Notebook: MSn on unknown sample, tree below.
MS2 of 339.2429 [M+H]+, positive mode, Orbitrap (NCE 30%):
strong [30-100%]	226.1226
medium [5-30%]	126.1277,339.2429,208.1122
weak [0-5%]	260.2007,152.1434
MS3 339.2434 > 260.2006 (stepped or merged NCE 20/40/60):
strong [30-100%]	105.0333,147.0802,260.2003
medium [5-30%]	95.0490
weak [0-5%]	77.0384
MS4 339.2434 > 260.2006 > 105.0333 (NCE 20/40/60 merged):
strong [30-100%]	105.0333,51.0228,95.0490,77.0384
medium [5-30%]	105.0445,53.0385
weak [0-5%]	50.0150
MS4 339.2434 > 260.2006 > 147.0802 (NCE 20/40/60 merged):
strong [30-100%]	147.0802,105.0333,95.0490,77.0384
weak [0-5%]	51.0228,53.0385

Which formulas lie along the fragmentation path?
C22H31N2O+ -(C5H5N)-> C17H26NO+ -(C10H21N)-> C7H5O+
C22H31N2O+ -(C5H5N)-> C17H26NO+ -(C7H15N)-> C10H11O+
{"formula": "C22H30N2O", "class": "Phenylbutylamines", "smiles": "CC1CCCC(C)N1CCCC(O)(c1ccccc1)c1ccccn1", "name": "Pirmenol"}
